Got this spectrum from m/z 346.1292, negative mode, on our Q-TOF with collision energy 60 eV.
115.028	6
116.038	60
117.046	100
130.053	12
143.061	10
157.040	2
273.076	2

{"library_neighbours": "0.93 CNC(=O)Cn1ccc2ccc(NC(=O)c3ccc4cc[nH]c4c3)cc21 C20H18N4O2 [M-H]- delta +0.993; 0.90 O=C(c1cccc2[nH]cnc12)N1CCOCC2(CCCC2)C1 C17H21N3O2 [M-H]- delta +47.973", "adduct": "[M-H]-", "formula": "C19H17N5O2", "fragments": "143.061 C9H7N2-; 130.053 C8H6N2-; 117.046 C7H5N2-; 116.038 C7H4N2-; 115.028 C7H3N2-", "name": "N-{1-[(methylcarbamoyl)methyl]-1H-indol-6-yl}-1H-1,3-benzodiazole-5-carboxamide", "smiles": "c1(NC(=O)c2ccc3[nH]cnc3c2)ccc2ccn(CC(=O)NC)c2c1"}
